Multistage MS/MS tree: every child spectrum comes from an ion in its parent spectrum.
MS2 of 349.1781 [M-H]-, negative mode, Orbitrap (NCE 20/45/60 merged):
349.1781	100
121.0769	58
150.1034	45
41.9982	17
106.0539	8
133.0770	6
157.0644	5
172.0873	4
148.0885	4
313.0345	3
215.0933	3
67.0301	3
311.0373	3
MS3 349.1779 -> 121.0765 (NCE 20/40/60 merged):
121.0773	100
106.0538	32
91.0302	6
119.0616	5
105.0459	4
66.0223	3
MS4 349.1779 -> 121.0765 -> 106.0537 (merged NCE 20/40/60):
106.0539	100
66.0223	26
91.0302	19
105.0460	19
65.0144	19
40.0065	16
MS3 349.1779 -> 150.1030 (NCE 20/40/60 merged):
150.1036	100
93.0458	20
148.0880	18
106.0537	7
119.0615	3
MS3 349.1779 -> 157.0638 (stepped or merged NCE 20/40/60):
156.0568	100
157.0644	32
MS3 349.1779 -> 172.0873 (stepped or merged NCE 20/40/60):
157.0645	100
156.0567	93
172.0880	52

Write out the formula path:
C19H21N6O- -(C12H12N4O)-> C7H9N2- -(CH3)-> C6H6N2-
C19H21N6O- -(C11H9N3O)-> C8H12N3-
C19H21N6O- -(C10H14N3O)-> C9H7N3-
C19H21N6O- -(C9H11N3O)-> C10H10N3-
FORMULA	C19H22N6O
SMILES	Cn1ccc(Nc2ccc(C(=O)N3CCC(c4ncc[nH]4)CC3)cc2)n1
